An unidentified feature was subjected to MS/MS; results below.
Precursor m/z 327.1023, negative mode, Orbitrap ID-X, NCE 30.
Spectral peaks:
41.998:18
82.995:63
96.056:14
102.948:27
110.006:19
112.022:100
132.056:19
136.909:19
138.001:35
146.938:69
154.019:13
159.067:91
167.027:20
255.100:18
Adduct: [M-H]-
Formula: C15H16N6OS
Groups: urea; thiophene; pyrazole
Smiles: Cn1nc(-c2cnccn2)cc1CNC(=O)NCc1cccs1
